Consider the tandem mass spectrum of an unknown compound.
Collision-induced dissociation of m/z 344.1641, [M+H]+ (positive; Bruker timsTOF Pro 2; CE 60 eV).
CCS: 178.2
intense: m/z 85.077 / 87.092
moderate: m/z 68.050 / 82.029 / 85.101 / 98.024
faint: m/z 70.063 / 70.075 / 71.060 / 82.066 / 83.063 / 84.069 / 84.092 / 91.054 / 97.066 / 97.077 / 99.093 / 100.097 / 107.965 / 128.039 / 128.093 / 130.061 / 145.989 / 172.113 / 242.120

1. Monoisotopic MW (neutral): 343.1566
2. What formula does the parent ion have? C15H26N3O4S+
3. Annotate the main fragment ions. 87.092 C4H11N2+; 85.101 C6H13+; 85.077 C4H9N2+; 84.092 C6H12+; 84.069 C4H8N2+; 82.066 C5H8N+; 82.029 C4H4NO+; 68.050 C4H6N+
4. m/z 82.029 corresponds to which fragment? C4H4NO+
5. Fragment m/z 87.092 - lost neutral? C11H15NO4S
6. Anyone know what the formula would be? C15H25N3O4S
7. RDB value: 5
8. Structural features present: amide; sulfonamide; piperazine
9. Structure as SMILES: CC(C)C(C)(C)C(=O)N1CCN(S(=O)(=O)Cc2ccon2)CC1
